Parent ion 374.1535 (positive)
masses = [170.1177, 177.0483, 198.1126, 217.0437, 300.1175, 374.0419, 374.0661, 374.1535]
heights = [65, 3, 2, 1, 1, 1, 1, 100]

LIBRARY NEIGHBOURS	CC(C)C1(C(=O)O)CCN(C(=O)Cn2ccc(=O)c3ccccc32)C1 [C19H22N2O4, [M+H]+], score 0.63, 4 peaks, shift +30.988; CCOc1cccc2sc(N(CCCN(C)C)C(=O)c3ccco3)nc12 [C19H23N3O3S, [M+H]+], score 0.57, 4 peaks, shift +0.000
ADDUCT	[M+H]+
NEUTRAL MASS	373.1460
CANDIDATE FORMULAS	C19H23N3O3S (+0.6 ppm), C15H26ClF2NO5 (-1.4 ppm), C14H30Cl2N3O2P (+2.6 ppm), C10H24ClN7O6 (-3.8 ppm); 43 CHNOPSFCl formulas within 5 ppm
FORMULA	C19H23N3O3S
SMILES	CCOC(=O)C1CCCN(CC(=O)Nc2nc(-c3ccccc3)cs2)C1
INSTRUMENT	Orbitrap ID-X
COLLISION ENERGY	NCE 20
